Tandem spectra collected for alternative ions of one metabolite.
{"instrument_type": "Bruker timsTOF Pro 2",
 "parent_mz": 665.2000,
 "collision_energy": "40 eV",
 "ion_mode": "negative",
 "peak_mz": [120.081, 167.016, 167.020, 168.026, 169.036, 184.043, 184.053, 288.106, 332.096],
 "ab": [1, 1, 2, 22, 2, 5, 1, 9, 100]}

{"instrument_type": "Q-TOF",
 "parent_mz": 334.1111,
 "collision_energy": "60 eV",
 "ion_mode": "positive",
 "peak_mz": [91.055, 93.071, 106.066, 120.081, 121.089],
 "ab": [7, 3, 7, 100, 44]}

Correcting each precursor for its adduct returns 333.1036 from 665.2000 as [2M-H]-; 333.1038 from 334.1111 as [M+H]+.
formula: C17H19NO4S
fragments: from the [2M-H]- precursor, 332.096 C17H18NO4S-, 288.106 C16H18NO2S-, 184.043 C8H10NO2S-, 168.026 C8H8O2S-
smiles: Cc1cccc(N(C)S(=O)(=O)c2ccc(CCC(=O)O)cc2)c1
name: 3-{4-[methyl(3-methylphenyl)sulfamoyl]phenyl}propanoic acid
